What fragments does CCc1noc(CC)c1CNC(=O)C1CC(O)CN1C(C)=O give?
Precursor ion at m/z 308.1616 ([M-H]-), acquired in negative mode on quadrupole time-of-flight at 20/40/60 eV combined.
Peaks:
129.067  100 (C5H9N2O2-)
308.162  77 (C15H22N3O4-)
266.151  63 (C13H20N3O3-)
171.077  34 (C7H11N2O3-)
153.069  5 (C7H9N2O2-)
111.056  4 (C5H7N2O-)
127.052  3 (C5H7N2O2-)
100.039  2 (C4H6NO2-)
CCS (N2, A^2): 182.6
